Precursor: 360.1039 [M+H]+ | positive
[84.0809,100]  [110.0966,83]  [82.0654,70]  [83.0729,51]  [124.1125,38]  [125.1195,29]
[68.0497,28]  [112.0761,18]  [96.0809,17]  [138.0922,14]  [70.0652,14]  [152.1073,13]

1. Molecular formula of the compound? C16H22ClNO4S
2. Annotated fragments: 124.1125 C8H14N+; 110.0966 C7H12N+; 84.0809 C5H10N+; 83.0729 C5H9N+; 82.0654 C5H8N+
3. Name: 1-[4-(2-chlorophenoxy)piperidin-1-yl]-2-methanesulfonyl-2-methylpropan-1-one
4. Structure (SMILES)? CC(C)(C(=O)N1CCC(Oc2ccccc2Cl)CC1)S(C)(=O)=O
5. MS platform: Bruker timsTOF Pro 2
6. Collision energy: 60 eV
7. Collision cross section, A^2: 179.8
